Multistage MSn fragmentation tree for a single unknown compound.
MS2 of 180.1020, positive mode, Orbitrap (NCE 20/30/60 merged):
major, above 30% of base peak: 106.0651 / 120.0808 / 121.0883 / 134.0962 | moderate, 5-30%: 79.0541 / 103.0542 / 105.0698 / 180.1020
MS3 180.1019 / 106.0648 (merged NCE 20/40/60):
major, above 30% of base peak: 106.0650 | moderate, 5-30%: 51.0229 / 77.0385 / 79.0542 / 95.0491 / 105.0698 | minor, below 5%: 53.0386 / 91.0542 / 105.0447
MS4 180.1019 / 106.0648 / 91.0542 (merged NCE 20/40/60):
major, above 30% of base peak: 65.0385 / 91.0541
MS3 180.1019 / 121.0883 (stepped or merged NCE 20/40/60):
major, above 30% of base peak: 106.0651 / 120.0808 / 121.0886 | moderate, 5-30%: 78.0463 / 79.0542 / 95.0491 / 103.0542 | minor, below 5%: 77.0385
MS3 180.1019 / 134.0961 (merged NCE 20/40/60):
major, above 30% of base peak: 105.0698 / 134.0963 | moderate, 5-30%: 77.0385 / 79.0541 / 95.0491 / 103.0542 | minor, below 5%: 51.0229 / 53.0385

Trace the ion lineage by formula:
C10H14NO2+, minus C3H6O2 gives C7H8N+, minus HN gives C7H7+
C10H14NO2+, minus C2H3O2 gives C8H11N+
C10H14NO2+, minus CH2O2 gives C9H12N+
1. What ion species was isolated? [M+H]+
2. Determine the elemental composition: C10H13NO2
3. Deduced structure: Cc1cccc(C)c1NCC(=O)O
